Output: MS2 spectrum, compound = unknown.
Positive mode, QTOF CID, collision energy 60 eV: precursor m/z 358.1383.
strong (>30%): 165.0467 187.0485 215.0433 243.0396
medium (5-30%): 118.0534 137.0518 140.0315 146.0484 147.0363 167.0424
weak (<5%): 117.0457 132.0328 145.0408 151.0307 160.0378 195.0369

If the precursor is [M+H]+, then M = 358.1383 - 1.0073 = 357.1310 Da.
75 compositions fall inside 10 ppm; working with C16H18F3N3O3 (+2.8 ppm; RDBE 8).
Product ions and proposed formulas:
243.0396 C10H6F3N2O2+, loss of C6H13NO
215.0433 C9H6F3N2O+, loss of C7H13NO2
195.0369 C9H5F2N2O+, loss of C7H14FNO2
187.0485 C8H6F3N2+, loss of C8H13NO3
Bond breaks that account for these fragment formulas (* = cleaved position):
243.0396 *C(=O)c1ccc2c(c1)[nH]c(=O)n2CC(F)(F)F
215.0433 *c1ccc2c(c1)[nH]c(=O)n2CC(F)(F)F
The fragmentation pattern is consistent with CN(CC1CCCO1)C(=O)c1ccc2c(c1)[nH]c(=O)n2CC(F)(F)F, formula C16H18F3N3O3.
